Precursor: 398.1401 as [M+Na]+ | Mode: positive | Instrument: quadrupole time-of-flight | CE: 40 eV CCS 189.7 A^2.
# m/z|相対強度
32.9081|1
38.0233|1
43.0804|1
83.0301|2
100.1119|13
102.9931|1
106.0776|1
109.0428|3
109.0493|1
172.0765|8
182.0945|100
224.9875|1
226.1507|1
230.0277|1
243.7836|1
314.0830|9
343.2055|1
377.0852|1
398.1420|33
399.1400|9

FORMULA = C20H25NO4S
SMILES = COc1ccc(S(=O)(=O)N(Cc2ccccc2)C(CO)C2CC2)c(C)c1
